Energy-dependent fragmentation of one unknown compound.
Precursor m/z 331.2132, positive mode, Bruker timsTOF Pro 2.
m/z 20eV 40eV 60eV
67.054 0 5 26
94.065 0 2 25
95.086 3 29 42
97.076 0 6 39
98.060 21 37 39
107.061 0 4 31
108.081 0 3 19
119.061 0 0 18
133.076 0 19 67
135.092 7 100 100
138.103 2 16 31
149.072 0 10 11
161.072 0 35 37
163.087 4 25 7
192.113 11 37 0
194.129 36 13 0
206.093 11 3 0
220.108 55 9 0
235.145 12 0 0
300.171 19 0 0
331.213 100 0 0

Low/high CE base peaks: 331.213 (C18H27N4O2+) / 135.092 (C8H11N2+).
adduct	[M+H]+
formula	C18H26N4O2
smiles	Cc1c(C2C(C(=O)NCC3=CCCCC3)CC(=O)N2C)cnn1C
